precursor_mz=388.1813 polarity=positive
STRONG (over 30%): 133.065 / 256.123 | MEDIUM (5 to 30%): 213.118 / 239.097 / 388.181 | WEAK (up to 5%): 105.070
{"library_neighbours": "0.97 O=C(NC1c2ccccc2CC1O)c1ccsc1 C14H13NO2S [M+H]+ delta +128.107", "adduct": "[M+H]+", "formula": "C19H25N5O2S", "fragments": "256.123 C10H18N5OS+; 213.118 C9H17N4S+; 133.065 C9H9O+", "smiles": "CCc1nsc(N2CCCN(C(=O)NC3CCOc4ccccc43)CC2)n1", "instrument": "Bruker timsTOF Pro 2", "collision_energy": "20 eV", "ccs": "185.3"}
